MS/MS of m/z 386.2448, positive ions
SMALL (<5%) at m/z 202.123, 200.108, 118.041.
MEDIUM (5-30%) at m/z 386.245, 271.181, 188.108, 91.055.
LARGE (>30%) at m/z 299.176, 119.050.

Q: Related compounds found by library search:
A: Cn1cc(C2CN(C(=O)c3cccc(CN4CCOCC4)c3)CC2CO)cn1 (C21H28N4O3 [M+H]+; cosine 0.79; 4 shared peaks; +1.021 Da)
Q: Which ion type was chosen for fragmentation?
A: [M+H]+
Q: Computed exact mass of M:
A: 385.2365
Q: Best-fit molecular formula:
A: C22H31N3O3
Q: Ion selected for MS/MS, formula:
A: C22H32N3O3+
Q: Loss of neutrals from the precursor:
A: C4H9NO (morpholine) to 299.176
Q: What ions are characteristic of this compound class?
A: 91.055 = benzyl/tropylium
Q: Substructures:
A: amide, tertiary amine, benzene ring, piperidine, morpholine, pyrrolidine
Q: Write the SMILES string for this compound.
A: O=C(C1CCCCN1C(=O)c1cccc(CN2CCCC2)c1)N1CCOCC1
Q: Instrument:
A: Bruker timsTOF Pro 2
Q: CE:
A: 20/40/60 eV combined
Q: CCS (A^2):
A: 189.8
